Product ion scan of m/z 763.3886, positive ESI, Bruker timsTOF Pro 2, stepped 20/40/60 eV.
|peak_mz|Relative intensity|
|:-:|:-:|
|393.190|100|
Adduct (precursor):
[2M+Na]+
Provide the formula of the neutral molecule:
C20H26N4O3
Peak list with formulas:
393.190 C20H26N4NaO3+
Please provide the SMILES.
Cc1nc(COc2ccccc2C(=O)N2CCC(NCC3CC3)CC2)no1
